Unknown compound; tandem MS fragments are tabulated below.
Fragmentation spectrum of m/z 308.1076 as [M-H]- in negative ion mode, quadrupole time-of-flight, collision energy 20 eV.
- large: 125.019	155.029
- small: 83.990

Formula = C14H19N3O3S
Smiles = O=C(Nc1nc2c(s1)COCC2)NC1CC(CO)C2CC12
Name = 3-[(1S,2S,4R,5R)-4-(hydroxymethyl)bicyclo[3.1.0]hexan-2-yl]-1-{4H,6H,7H-pyrano[4,3-d][1,3]thiazol-2-yl}urea
